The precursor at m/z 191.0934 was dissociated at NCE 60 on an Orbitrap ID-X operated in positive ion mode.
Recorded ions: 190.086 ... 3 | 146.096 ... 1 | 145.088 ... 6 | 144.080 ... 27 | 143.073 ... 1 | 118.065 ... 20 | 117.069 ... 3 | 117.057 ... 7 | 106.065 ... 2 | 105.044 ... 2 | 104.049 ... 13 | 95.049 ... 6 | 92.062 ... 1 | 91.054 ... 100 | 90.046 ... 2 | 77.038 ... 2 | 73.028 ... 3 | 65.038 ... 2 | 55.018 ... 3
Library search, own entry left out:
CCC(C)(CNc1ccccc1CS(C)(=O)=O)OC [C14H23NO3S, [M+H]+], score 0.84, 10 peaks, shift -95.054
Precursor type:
[M]+
Determine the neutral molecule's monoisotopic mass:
191.0946
From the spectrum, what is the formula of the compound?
C11H13NO2
Fragmentation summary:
145.088 C10H11N+; 144.080 C10H10N+; 118.065 C8H8N+; 117.057 C8H7N+; 104.049 C7H6N+; 91.054 C7H7+; 73.028 C3H5O2+; 55.018 C3H3O+
Characteristic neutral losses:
CH2O2 (formic acid (or H2O + CO)) to 145.088
Structure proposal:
O=C(O)C1CCN(c2ccccc2)C1
